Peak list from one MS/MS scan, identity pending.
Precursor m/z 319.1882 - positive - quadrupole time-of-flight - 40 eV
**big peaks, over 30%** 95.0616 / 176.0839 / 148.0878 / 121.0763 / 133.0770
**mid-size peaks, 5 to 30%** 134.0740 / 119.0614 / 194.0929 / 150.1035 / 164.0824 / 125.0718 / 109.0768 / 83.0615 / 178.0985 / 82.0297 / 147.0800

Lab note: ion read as [M+H]+, so M = 319.1882 - 1.0073 = 318.1809 Da.
Candidates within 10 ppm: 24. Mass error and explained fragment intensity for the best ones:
C15H22N6O2 +1.6 ppm, 100%
C12H23FN6O3 -2.0 ppm, 67%
C13H21F3N6 +9.3 ppm, 73%
C10H20F2N10 -9.8 ppm, 69%
With C15H22N6O2, the peak at m/z 176.0839 becomes C9H10N3O+; with C13H21F3N6 it stays unassigned.
best_formula=C15H22N6O2 ppm_error=+1.6 rdbe=8
Top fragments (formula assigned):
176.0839 C9H10N3O+, loss of C6H13N3O
148.0878 C8H10N3+, loss of C7H13N3O2
133.0770 C8H9N2+, loss of C7H14N4O2
121.0763 C7H9N2+, loss of C8H14N4O2
95.0616 C5H7N2+, loss of C10H16N4O2
Suggested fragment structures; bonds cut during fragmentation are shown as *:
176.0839 *C1CC(=O)N(C)C1c1ccnn1C
95.0616 *C(*)c1ccnn1C
Best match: CCCc1nc(CNC2CC(=O)N(C)C2c2ccnn2C)no1 [C15H22N6O2]
